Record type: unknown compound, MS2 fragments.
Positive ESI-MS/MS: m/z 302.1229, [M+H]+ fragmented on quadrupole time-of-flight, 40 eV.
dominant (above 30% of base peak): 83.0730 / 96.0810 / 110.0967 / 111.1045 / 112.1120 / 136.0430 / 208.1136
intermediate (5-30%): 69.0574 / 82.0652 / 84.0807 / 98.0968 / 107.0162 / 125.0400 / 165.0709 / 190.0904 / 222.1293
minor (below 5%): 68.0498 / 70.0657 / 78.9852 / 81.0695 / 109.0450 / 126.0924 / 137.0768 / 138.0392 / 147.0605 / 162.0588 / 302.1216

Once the [M+H]+ adduct is accounted for, M = 302.1229 - 1.0073 = 301.1156 Da.
Against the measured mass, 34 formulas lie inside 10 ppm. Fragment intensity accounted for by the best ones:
C11H21F2NO4S -1.0 ppm, 94%
C9H15F4N5O2 -1.9 ppm, 95%
C12H14F3N5O +1.9 ppm, 94%
C14H20FNO3S +2.8 ppm, 98%
C9H18F3N5OS -9.3 ppm, 95%
m/z 78.9852 -> CH3O2S+ (from C14H20FNO3S); no match within C9H15F4N5O2.
Top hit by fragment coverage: C14H20FNO3S [+2.8 ppm, RDBE 5]
Here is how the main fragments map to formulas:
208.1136 C12H15FNO+, loss of C2H6O2S
136.0430 C4H10NO2S+, loss of C10H11FO
112.1120 C7H14N+, loss of C7H7FO3S
110.0967 C7H12N+, loss of C7H9FO3S
96.0810 C6H10N+, loss of C8H11FO3S
Answer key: 4-(4-fluorophenoxy)-1-(2-methanesulfonylethyl)piperidine (C14H20FNO3S); SMILES CS(=O)(=O)CCN1CCC(Oc2ccc(F)cc2)CC1
